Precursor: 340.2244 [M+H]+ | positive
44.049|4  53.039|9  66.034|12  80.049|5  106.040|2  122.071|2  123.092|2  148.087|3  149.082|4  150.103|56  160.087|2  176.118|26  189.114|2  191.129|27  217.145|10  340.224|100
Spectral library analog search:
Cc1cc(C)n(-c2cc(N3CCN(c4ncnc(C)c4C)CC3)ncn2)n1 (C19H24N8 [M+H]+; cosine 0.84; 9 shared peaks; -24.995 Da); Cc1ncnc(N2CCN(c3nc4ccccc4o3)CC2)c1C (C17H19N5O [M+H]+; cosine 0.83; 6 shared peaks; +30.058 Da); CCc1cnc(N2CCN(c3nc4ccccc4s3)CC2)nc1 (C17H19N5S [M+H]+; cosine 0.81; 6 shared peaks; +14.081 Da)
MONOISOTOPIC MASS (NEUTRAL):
339.2171
What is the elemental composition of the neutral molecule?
C18H25N7
Give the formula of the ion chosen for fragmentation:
C18H26N7+
Notes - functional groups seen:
piperazine, pyrrolidine, pyrimidine
Write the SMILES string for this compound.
Cc1ncnc(N2CCN(c3ccnc(N4CCCC4)n3)CC2)c1C
Instrument:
Orbitrap ID-X, MSn scans merged into one pseudo-MS2
Which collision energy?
NCE 20/40/60 merged
